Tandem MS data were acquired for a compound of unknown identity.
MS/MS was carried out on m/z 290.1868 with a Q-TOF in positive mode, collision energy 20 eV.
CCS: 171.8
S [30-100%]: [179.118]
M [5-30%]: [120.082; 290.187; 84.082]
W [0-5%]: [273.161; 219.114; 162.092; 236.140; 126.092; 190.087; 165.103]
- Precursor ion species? [M+H]+
- Neutral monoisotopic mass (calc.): 289.1790
- formula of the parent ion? C16H24N3O2+
- Annotated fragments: 179.118 C10H15N2O+, 120.082 C8H10N+, 84.082 C5H10N+
- Composition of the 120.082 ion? C8H10N+
- Name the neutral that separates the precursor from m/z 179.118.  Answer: C6H9NO
- Elemental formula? C16H23N3O2
- Total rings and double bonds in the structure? 7
- Which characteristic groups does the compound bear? amide, secondary amine, benzene ring
- Give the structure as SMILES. Cc1cccc(N(CCC(N)=O)C(=O)CNCC2CC2)c1
